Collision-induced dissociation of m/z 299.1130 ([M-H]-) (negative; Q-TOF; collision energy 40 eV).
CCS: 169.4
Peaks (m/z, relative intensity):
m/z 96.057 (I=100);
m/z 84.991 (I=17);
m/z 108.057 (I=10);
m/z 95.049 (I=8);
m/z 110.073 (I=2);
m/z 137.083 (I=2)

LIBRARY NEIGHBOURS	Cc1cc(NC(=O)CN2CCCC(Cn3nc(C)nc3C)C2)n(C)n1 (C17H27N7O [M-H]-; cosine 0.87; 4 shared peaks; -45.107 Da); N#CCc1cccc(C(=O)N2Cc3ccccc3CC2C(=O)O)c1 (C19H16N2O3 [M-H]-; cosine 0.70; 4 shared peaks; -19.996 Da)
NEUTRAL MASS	300.1198
FORMULA	C13H15F3N4O
FRAGMENTS	108.057 C5H6N3-; 96.057 C4H6N3-; 84.991 CF3O-
GROUPS	secondary amine; benzene ring; trifluoromethyl
SMILES	Cc1nc(CCNCc2cccc(OC(F)(F)F)c2)n[nH]1
NAME	[2-(5-methyl-1H-1,2,4-triazol-3-yl)ethyl]({[3-(trifluoromethoxy)phenyl]methyl})amine
